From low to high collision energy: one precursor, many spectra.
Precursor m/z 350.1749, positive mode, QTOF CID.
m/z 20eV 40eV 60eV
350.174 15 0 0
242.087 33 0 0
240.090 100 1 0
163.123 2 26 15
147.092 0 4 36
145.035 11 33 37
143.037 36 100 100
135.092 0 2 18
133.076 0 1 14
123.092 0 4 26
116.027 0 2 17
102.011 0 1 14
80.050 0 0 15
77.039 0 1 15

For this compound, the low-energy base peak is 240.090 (C11H15ClN3O+) and the high-energy base peak is 143.037 (C6H8ClN2+).
Which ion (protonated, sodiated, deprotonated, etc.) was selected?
[M+H]+
Main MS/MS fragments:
240.090 C11H15ClN3O+, 163.123 C10H15N2+, 147.092 C9H11N2+, 143.037 C6H8ClN2+, 135.092 C8H11N2+, 133.076 C8H9N2+, 123.092 C7H11N2+, 80.050 C5H6N+
State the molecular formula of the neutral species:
C17H24ClN5O
Common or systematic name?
2-(4-chloro-3,5-dimethyl-1H-pyrazol-1-yl)-1-[2-(1,3,5-trimethyl-1H-pyrazol-4-yl)pyrrolidin-1-yl]ethan-1-one
Inferred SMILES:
c1(C2CCCN2C(=O)Cn2nc(C)c(Cl)c2C)c(C)nn(C)c1C
